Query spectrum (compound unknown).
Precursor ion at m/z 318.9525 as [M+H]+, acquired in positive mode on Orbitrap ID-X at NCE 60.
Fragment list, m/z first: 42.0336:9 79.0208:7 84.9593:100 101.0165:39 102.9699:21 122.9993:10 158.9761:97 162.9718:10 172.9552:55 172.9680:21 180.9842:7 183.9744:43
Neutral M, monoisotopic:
317.9455
Ion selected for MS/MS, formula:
C11H9Cl2N2OS2+
Peak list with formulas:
172.9552 C7H3Cl2O+, 158.9761 C7H5Cl2+, 122.9993 C7H4Cl+, 101.0165 C3H5N2S+
What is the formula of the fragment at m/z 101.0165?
C3H5N2S+
Neutral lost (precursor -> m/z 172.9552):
C4H6N2S2
Top-ranked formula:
C11H8Cl2N2OS2
How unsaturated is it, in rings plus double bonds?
8
Substructures:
ketone; thioether; benzene ring; aryl chloride
Propose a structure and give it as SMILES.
Cc1nnc(SCC(=O)c2ccc(Cl)c(Cl)c2)s1
